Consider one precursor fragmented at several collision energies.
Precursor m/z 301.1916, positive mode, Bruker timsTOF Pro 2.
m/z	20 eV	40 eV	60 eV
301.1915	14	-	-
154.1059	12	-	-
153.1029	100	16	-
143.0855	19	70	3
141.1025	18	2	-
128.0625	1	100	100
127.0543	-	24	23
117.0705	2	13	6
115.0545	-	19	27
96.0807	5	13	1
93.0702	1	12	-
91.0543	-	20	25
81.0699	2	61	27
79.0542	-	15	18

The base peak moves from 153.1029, C8H13N2O+, at the lowest energy to 128.0625, C10H8+, at the highest.
1. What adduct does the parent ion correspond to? [M+H]+
2. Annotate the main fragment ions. 153.1029 C8H13N2O+, 143.0855 C11H11+, 141.1025 C7H13N2O+, 128.0625 C10H8+, 127.0543 C10H7+, 117.0705 C9H9+, 115.0545 C9H7+, 96.0807 C6H10N+
3. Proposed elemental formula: C18H24N2O2
4. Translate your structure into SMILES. O=C(NCC1CCOC1c1ccccc1)NC1CC=CCC1
5. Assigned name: 1-(cyclohex-3-en-1-yl)-3-{[(2S,3R)-2-phenyloxolan-3-yl]methyl}urea
